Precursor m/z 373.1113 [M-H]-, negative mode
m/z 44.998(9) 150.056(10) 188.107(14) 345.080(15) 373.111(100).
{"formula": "C20H20ClFN2O2", "name": "N-[(3-CHLORO-4-FLUOROPHENYL)METHYL]-1-(4-ACETAMIDOPHENYL)CYCLOBUTANE-1-CARBOXAMIDE", "smiles": "CC(=O)Nc1ccc(C2(C(=O)NCc3ccc(F)c(Cl)c3)CCC2)cc1", "instrument": "Orbitrap ID-X", "collision_energy": "20% (normalized)"}
